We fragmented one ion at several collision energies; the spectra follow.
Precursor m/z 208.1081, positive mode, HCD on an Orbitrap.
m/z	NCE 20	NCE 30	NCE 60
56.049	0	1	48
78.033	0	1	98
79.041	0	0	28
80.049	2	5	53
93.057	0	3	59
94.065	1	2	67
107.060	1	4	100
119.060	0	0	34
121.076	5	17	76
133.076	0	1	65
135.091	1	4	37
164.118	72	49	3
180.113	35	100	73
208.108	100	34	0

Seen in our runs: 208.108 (C10H14N3O2+) tops the low-energy scan, 107.060 (C6H7N2+) tops the high-energy scan.
- Which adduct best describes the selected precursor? [M+H]+
- Main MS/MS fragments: 180.113 C9H14N3O+; 164.118 C9H14N3+; 135.091 C8H11N2+; 133.076 C8H9N2+; 121.076 C7H9N2+; 119.060 C7H7N2+; 107.060 C6H7N2+; 80.049 C5H6N+
- What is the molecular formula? C10H13N3O2
- Any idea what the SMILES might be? O=C(O)c1cc(N2CCNCC2)ccn1
